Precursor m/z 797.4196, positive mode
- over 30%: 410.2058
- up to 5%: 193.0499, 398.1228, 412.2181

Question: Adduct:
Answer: [2M+Na]+
Question: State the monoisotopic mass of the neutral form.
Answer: 387.2158
Question: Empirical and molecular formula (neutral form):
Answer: C21H29N3O4
Question: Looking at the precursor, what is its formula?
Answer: C42H58N6NaO8+
Question: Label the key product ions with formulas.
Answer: 410.2058 C21H29N3NaO4+
Question: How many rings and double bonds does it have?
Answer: 9
Question: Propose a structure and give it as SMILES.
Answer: O=C(CCc1ccc2c(c1)OCO2)N1CCN(C(=O)NC2CCCCC2)CC1
Question: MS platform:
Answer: Bruker timsTOF Pro 2
Question: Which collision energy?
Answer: 40 eV
Question: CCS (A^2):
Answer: 271.9
